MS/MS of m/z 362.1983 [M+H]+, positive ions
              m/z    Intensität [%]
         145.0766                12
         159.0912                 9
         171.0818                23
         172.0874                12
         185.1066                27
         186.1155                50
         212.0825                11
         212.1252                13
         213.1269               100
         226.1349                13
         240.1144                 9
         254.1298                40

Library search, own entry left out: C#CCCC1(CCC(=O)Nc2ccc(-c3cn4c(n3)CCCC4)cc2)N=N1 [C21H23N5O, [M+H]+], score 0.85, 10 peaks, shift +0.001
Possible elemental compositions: C21H23N5O (+2.1 ppm), C12H29ClFN5O4 (+5.0 ppm), C11H29FN5O5P (+5.5 ppm), C21H28FNOS (+9.6 ppm); 41 CHNOPSFCl formulas within 10 ppm
Chemical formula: C21H23N5O
Precursor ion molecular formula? C21H24N5O+
What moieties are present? amide, benzene ring, imidazole, alkyne
Candidate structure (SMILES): C#CCCC1(CCC(=O)Nc2ccc(-c3ncc4n3CCCC4)cc2)N=N1
Instrument: Bruker timsTOF Pro 2
Which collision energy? 60 eV
Collision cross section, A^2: 199.1
